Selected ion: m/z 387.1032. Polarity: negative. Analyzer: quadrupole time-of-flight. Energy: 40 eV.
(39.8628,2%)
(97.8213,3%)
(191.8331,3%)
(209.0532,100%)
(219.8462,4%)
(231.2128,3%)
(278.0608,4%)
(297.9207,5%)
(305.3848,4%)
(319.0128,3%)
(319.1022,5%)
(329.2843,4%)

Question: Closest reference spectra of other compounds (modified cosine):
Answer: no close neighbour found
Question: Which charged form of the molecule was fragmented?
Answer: [M-H]-
Question: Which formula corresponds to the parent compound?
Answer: C19H18ClFN4O2
Question: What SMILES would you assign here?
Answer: CCC(=O)Nc1ccc(Cl)c(NCc2nc(-c3ccc(C)c(F)c3)no2)c1
